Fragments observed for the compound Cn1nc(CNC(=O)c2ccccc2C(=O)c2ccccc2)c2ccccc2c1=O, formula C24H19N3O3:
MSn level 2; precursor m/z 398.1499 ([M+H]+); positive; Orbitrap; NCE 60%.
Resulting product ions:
118.0646/3 "C8H8N+"; 130.0284/4 "C8H4NO+"; 132.0441/32 "C8H6NO+"; 144.0440/4 "C9H6NO+"; 145.0519/7 "C9H7NO+"; 145.0757/8 "C9H9N2+"; 146.0597/25 "C9H8NO+"; 152.0617/7 "C12H8+"; 153.0695/18 "C12H9+"; 155.0600/18 "C10H7N2+"; 173.0708/35 "C10H9N2O+"; 208.0757/3 "C14H10NO+"; 209.0595/100 "C14H9O2+"
